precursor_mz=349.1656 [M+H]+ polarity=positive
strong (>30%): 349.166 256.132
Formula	C20H20N4O2
Smiles	CCCn1cnc2ccc(-c3noc(C(C)Oc4ccccc4)n3)cc21
Name	6-[5-(1-PHENOXYETHYL)-1,2,4-OXADIAZOL-3-YL]-1-PROPYL-1H-1,3-BENZODIAZOLE
Instrument	Orbitrap ID-X
Collision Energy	NCE 20
